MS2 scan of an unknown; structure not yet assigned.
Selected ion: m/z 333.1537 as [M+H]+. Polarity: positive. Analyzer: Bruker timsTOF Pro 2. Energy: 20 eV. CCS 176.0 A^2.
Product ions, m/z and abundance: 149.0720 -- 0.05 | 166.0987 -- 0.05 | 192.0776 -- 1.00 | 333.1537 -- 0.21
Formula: C14H19F3N4O2
Smiles: CC(C)C(NC(=O)N1CCc2c(ncn(C)c2=O)C1)C(F)(F)F
